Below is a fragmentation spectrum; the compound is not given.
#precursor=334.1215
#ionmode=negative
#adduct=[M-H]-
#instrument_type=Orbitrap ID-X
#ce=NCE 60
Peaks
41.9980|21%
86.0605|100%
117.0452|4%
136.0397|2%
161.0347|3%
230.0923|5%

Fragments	117.0452 C7H5N2-, 86.0605 C4H8NO-, 41.9980 CNO-
Diagnostic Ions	41.9980 = cyanate
Formula	C16H21N3O3S
Smiles	C1CN(C(=O)c2ccccc2NC(=S)NC(=O)C(C)C)CCO1
